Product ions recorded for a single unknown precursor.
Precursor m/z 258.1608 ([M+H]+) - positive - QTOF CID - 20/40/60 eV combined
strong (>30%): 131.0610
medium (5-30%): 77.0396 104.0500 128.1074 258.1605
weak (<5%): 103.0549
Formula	C15H19N3O
Smiles	c1ccc2c(CN3CCOCC34CCC4)n[nH]c2c1
